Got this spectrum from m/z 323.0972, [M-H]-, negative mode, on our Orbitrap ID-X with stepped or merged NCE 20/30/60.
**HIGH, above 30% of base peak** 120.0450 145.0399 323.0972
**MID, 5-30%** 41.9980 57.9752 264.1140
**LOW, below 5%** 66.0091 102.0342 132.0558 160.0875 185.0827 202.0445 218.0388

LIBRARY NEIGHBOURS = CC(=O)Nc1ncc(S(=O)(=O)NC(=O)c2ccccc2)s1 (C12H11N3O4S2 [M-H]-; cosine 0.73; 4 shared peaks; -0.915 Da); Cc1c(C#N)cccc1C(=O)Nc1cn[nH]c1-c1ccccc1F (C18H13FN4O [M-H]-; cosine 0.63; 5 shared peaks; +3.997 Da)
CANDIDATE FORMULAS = C17H16N4OS (0.0 ppm), C11H15F3N4O4 (-0.2 ppm), C17H22ClO2P (-0.4 ppm), C13H19ClF2N2O3 (-2.3 ppm), C13H22Cl2F4 (+3.1 ppm); 30 CHNOPSFCl formulas within 5 ppm
FORMULA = C17H16N4OS
SMILES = O=C(NC(=S)NC1=NN(c2ccccc2)CC1)c1ccccc1
